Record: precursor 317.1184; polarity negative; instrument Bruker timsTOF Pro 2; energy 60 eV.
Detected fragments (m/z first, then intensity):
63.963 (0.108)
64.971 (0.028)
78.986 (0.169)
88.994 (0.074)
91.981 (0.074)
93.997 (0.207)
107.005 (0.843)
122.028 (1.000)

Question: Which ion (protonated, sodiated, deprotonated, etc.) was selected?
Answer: [M-H]-
Question: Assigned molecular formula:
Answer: C13H22N2O5S
Question: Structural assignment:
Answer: CCN(C1CCN(C(=O)C2CC2C(=O)O)CC1)S(C)(=O)=O
